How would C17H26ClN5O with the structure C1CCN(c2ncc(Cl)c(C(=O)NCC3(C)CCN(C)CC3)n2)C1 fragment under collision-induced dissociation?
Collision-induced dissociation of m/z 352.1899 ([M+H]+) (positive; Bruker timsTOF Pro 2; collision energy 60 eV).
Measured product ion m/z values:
mass/charge  I
169.1340  999
142.0172  671
126.1281  610
182.0486  529
140.0014  364
184.0642  245
112.1124  161
98.0968  148
112.9903  69
128.0016  67
130.0170  56
96.0813  49
170.0122  41
84.0810  38
212.0587  38
153.0217  37
